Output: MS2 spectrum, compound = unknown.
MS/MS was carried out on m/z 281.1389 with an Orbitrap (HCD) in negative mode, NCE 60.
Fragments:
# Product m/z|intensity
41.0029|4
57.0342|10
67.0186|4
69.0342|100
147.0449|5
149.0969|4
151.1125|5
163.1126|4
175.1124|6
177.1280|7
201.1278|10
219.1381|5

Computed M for [M-H]-: 281.1389 + 1.0073 = 282.1462
Filtering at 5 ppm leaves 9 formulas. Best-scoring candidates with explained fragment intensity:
C15H22O5 -1.9 ppm, 100%
C16H23FOS +2.9 ppm, 94%
C8H19FN6O4 +3.5 ppm, 91%
A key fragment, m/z 219.1381, matches C14H19O2- derived from C15H22O5 and has no counterpart in C16H23FOS.
The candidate C15H22O5 wins on explained fragment intensity; error -1.9 ppm, RDBE 5.
Fragment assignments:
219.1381 C14H19O2-, loss of CH2O3
201.1278 C14H17O-, loss of CH4O4
177.1280 C12H17O-, loss of C3H4O4
175.1124 C12H15O-, loss of C3H6O4
151.1125 C10H15O-, loss of C5H6O4
147.0449 C9H7O2-, loss of C6H14O3
69.0342 C4H5O-, loss of C11H16O4
67.0186 C4H3O-, loss of C11H18O4
57.0342 C3H5O-, loss of C12H16O4
Likely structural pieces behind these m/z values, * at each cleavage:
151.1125 *CC(C)(O)C1CC(C)(C)CC1*
57.0342 *CC(*)(C)O
Which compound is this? Lactarolide a, C15H22O5, SMILES CC1(C)CC2C(O)C3=C(CC(C)(O)C2C1)C(=O)OC3O.
Stereochemical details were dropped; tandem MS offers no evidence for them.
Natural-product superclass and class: Terpenoids / Sesquiterpenoids / Lactarane sesquiterpenoids
Genus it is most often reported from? Lactarius
